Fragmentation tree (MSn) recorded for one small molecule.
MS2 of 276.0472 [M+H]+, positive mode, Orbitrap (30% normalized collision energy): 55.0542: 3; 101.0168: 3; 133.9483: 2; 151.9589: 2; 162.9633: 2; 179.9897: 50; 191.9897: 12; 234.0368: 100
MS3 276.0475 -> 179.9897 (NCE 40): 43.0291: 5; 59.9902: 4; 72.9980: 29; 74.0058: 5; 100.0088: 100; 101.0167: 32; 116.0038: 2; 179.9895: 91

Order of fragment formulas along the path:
C9H14N3O3S2+ -(C6H8O)-> C3H6N3O2S2+
FORMULA: C9H13N3O3S2
SMILES: CC(=O)Nc1ncc(S(=O)(=O)NCC2CC2)s1
